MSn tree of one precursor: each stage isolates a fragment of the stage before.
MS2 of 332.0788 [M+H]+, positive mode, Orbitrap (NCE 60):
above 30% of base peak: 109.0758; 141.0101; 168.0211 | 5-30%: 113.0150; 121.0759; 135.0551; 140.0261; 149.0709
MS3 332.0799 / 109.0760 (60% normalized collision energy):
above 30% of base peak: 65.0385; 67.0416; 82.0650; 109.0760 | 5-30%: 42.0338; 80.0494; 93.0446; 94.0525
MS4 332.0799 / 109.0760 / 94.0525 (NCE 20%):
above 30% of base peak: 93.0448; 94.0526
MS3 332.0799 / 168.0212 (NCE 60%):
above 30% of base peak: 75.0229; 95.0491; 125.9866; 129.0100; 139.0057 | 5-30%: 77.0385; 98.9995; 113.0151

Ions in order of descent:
C16H15ClN3O3+, minus C10H6ClNO3 gives C6H9N2+, minus CH3 gives C5H6N2+
C16H15ClN3O3+, minus C8H8N2O2 gives C8H7ClNO+
{"formula": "C16H14ClN3O3", "smiles": "Cc1ccncc1NC(=O)CN1C(=O)COc2ccc(Cl)cc21"}
